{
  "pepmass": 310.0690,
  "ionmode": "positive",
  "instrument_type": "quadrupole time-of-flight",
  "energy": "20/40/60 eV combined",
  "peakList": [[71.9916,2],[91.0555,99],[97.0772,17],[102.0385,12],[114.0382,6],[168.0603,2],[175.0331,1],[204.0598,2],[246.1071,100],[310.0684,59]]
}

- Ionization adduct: [M+H]+
- Give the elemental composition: C13H15N3O2S2
- Any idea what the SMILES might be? O=S(=O)(Cc1ccccc1)c1nnc(N2CCCC2)s1
- Common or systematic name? 2-phenylmethanesulfonyl-5-(pyrrolidin-1-yl)-1,3,4-thiadiazole
